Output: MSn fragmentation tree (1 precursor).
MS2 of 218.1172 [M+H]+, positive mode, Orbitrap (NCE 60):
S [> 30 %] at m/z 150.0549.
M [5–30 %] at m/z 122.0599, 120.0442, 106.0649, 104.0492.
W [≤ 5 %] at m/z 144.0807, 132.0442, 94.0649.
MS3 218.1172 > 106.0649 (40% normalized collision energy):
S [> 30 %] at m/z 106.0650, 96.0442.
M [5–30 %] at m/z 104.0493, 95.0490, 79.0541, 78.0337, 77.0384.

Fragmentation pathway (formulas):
C13H16NO2+ -(C6H8O2)-> C7H8N+
1. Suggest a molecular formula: C13H15NO2
2. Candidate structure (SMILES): O=C(O)C1(c2cccnc2)CC2(CCC2)C1
